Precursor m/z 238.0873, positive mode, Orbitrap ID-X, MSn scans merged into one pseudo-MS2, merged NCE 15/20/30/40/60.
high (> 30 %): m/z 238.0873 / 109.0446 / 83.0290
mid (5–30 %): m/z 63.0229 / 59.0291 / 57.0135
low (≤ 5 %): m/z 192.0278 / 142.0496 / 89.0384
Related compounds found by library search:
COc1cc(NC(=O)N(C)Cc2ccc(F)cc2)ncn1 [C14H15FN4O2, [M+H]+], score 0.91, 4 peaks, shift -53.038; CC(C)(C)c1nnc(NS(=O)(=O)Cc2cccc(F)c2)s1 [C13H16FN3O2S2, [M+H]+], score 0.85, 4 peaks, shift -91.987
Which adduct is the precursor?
[M+H]+
Enter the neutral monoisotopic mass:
237.0801
What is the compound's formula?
C12H12FNO3
Exercise: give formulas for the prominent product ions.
142.0496 C6H8NO3+; 109.0446 C7H6F+; 89.0384 C7H5+
Key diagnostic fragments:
109.0446 = fluorobenzyl
Enter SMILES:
O=C(O)C1CC(=O)N(Cc2cccc(F)c2)C1
